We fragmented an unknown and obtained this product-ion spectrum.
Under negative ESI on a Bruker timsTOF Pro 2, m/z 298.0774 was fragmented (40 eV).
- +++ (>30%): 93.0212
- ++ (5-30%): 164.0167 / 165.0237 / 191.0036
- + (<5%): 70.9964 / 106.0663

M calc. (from [M-H]-): 298.0774 + 1.0073 = 299.0847 Da
Of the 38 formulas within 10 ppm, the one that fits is C14H13N5OS (+2.0 ppm, RDBE 11).
Breaking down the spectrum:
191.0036 C7H3N4OS-, loss of C7H9N
165.0237 C6H5N4S-, loss of C8H7NO
164.0167 C8H6NOS-, loss of C6H6N4
Putative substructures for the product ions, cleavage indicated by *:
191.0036 *C(=O)Cc1csc(-c2nnc[nH]2)n1
165.0237 *Cc1csc(-c2nnc[nH]2)n1
The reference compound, C#CCN(CC#CC)C(=O)Cc1csc(-c2nnc[nH]2)n1, has the formula C14H13N5OS.
